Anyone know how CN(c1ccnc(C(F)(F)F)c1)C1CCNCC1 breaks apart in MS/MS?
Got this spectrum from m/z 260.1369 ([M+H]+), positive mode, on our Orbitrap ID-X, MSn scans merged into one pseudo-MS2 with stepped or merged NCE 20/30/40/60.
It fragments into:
+ [<5%]: 67.0542 [C5H7+]; 130.0463 [C6H6F2N+]; 157.0572 [C7H7F2N2+]. ++ [5-30%]: 42.0339 [C2H4N+]; 56.0495 [C3H6N+]; 80.0494 [C5H6N+]; 175.0680; 260.1368 [C12H17F3N3+]. +++ [>30%]: 55.0542 [C4H7+]; 84.0807 [C5H10N+]; 177.0636 [C7H8F3N2+].
